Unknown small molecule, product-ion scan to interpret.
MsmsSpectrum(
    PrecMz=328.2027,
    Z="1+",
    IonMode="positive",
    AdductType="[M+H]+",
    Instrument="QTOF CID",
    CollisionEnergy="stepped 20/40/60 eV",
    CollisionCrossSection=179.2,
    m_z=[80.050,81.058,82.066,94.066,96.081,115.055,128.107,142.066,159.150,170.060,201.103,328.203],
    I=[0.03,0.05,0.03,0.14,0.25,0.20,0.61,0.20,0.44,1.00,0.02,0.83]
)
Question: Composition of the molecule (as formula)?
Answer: C19H25N3O2
Question: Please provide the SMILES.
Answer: COC1CC(CN(C)C(=O)Cc2cnc3ccccc3c2)N(C)C1
Question: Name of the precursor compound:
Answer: N-{[(2S,4S)-4-methoxy-1-methylpyrrolidin-2-yl]methyl}-N-methyl-2-(quinolin-3-yl)acetamide
